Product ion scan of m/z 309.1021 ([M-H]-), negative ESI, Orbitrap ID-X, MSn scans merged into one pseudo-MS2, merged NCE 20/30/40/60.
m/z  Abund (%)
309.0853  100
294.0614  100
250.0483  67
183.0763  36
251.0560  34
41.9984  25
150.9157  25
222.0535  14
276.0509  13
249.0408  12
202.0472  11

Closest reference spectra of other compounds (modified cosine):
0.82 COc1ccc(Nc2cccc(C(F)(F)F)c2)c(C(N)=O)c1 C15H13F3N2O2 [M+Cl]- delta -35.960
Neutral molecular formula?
C13H18N4O3S
Identify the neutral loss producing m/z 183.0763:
C5H6N2S
Structure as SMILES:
c1(N2CCN(C(=O)NC3CCOCC3)CC2=O)nccs1
